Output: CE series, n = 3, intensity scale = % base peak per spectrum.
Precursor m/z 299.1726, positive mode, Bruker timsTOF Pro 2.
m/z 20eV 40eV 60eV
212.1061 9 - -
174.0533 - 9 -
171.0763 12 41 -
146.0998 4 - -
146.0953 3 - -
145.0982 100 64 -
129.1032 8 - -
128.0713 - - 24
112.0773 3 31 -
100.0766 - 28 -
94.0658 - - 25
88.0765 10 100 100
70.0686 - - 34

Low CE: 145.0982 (C6H13N2O2+) most intense. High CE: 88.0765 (C4H10NO+) most intense.
adduct: [M+H]+
formula: C13H22N4O4
smiles: CC1NC(=O)CCC1NC(=O)NCC(=O)N1CCOCC1
